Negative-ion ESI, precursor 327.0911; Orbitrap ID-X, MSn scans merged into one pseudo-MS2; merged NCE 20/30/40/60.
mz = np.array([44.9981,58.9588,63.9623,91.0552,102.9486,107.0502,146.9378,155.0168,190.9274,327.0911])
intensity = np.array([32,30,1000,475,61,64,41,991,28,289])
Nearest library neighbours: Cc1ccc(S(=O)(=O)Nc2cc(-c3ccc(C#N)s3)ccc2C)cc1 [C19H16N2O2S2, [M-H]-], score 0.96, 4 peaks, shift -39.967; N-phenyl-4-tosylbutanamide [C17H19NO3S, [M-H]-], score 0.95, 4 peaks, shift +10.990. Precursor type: [M-H]-. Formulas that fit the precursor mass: C13H20ClF3N2S (-1.2 ppm), C8H15ClF2N8O2 (+2.8 ppm), C16H16N4O2S (-3.1 ppm), C10H21ClN4O4S (+3.6 ppm), C9H21N4O5PS (+4.1 ppm); 33 CHNOPSFCl formulas within 5 ppm. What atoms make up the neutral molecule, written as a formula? C16H16N4O2S. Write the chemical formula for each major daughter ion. 155.0168 C7H7O2S-, 91.0552 C7H7-, 63.9623 O2S-. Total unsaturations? 11. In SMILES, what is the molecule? Cc1ccc(S(=O)(=O)Nn2nnc(-c3ccccc3)c2C)cc1.
